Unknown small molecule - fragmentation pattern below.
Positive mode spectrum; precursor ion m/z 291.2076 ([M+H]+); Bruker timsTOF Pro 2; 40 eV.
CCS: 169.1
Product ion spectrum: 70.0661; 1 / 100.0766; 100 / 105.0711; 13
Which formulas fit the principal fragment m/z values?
105.0711 C8H9+; 100.0766 C5H10NO+
Assignment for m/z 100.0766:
C5H10NO+
Which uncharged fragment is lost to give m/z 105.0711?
C9H18N2O2
What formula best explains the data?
C17H26N2O2
What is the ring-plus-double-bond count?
6
Resolved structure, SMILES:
CCC(Cc1ccc(C)cc1)NC(=O)CN1CCOCC1
